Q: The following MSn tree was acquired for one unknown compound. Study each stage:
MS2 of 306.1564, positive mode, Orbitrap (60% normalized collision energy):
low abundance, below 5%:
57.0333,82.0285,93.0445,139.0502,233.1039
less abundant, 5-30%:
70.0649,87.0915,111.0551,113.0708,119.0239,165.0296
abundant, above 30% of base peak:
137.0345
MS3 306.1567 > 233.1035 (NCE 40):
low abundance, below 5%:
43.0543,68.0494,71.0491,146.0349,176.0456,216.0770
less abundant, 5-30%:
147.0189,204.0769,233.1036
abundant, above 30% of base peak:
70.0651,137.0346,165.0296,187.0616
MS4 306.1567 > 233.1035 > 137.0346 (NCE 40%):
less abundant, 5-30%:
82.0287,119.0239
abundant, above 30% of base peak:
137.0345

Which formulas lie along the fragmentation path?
C14H20N5O3+ -(C3H7NO)-> C11H13N4O2+ -(C5H8N2)-> C6H5N2O2+
Which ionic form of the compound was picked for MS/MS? [M+H]+. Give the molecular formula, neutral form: C14H19N5O3. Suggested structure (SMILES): CCC(=O)N1CCC(NC(=O)Nc2ccc(C(N)=O)nc2)C1.
